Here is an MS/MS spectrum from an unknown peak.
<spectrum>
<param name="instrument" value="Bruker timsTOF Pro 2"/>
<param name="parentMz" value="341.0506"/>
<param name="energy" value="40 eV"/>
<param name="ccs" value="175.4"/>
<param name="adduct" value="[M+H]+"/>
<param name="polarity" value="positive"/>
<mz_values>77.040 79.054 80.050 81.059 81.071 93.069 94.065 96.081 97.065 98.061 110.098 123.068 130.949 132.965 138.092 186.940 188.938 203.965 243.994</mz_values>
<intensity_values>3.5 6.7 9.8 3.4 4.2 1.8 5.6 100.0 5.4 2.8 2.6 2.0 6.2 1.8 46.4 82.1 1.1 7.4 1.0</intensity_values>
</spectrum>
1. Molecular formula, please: C14H17BrN2O3
2. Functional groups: amide; furan; aryl bromide
3. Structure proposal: Cc1cc(C(=O)NC(C)(C)c2c(C)noc2C)oc1Br
